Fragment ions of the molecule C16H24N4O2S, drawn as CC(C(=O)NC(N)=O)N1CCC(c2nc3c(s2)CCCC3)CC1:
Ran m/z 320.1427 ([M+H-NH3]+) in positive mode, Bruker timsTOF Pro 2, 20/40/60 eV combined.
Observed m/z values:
- 30-100%: 192.0847 [C11H14NS+], 249.1428 [C14H21N2S+], 320.1432 [C16H22N3O2S+]
- 5-30%: 110.0968 [C7H12N+], 164.0537 [C9H10NS+], 178.0689 [C10H12NS+], 206.1000 [C12H16NS+]
- 0-5%: 140.0535 [C7H10NS+], 166.0697 [C9H12NS+], 177.0618 [C10H11NS+], 180.0852 [C10H14NS+], 237.1402
CCS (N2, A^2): 172.1
